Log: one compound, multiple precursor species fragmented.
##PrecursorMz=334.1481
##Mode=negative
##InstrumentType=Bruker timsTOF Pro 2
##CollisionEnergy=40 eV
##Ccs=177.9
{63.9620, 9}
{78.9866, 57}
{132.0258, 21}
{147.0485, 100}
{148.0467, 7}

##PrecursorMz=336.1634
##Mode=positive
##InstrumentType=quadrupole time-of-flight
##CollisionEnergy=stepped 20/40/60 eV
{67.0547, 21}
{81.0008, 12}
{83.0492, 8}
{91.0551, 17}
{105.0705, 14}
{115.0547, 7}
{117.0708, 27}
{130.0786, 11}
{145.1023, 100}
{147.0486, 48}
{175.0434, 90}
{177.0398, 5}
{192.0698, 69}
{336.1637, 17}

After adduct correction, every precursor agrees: 335.1554 from 334.1481 as [M-H]-, 335.1561 from 336.1634 as [M+H]+.
1. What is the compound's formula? C18H25NO3S
2. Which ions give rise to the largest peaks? from the [M-H]- precursor, 147.0485 C6H11O2S-, 132.0258 C5H8O2S-, 78.9866 CH3O2S-, 63.9620 O2S-
3. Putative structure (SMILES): CC1(NC(=O)CC2(CS(C)(=O)=O)CC2)CCc2ccccc2C1
